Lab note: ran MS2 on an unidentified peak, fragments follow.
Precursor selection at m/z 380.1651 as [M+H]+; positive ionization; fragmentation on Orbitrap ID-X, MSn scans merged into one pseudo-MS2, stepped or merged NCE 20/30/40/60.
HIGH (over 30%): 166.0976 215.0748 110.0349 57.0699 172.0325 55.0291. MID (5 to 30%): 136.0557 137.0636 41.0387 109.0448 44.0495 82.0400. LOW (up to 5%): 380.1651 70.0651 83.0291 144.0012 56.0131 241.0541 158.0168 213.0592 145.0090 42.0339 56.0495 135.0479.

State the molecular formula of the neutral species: C18H23ClFN5O. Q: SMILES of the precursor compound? CC(C)Cn1cc(NC(=O)N2CCN(c3ccc(F)cc3Cl)CC2)cn1.
